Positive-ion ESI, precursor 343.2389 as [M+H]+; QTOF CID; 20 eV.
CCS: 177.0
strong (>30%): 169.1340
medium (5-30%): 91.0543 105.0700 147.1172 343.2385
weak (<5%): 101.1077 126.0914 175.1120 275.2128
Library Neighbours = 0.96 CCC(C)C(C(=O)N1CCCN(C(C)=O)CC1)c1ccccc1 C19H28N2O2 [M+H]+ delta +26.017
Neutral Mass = 342.2307
Formula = C21H30N2O2
Precursor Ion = C21H31N2O2+
Diagnostic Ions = 91.0543 = benzyl/tropylium
Name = 2-benzyl-1-(4-cyclopropanecarbonyl-1,4-diazepan-1-yl)-3-methylbutan-1-one
Smiles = c1ccccc1CC(C(=O)N1CCCN(C(=O)C2CC2)CC1)C(C)C
